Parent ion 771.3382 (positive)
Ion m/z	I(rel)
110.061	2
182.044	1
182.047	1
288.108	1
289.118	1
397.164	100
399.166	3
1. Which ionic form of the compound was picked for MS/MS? [2M+Na]+
2. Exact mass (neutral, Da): 374.1743
3. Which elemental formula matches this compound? C22H22N4O2
4. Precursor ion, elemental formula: C44H44N8NaO4+
5. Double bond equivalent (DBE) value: 14
6. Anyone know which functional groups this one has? tertiary amine, benzene ring, pyrimidine
7. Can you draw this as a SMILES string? Cc1noc(C)c1CN(Cc1ccccc1)Cc1nc2ccccc2c(=O)[nH]1
8. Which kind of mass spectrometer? Bruker timsTOF Pro 2
9. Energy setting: 60 eV
10. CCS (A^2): 277.5
